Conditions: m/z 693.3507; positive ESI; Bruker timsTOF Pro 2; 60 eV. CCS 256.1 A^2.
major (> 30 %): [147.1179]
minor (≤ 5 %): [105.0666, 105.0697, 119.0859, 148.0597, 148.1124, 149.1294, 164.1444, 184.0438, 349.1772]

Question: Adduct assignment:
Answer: [2M+H]+
Question: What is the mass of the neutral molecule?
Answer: 346.1715
Question: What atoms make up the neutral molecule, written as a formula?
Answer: C19H26N2O2S
Question: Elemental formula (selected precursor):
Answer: C38H53N4O4S2+
Question: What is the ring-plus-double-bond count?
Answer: 8
Question: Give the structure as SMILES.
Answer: CC(NCc1ccc(C(C)(C)C)cc1)c1cccc(S(N)(=O)=O)c1
